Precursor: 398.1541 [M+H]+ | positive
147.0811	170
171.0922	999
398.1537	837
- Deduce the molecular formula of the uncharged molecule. C21H23N3O3S
- Index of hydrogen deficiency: 12
- Propose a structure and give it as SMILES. Cc1ccn(-c2ccccc2CNS(=O)(=O)CCc2ccc3c(c2)CCO3)n1
- Instrument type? Bruker timsTOF Pro 2
- Collision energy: 20 eV
- Collision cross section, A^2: 185.9
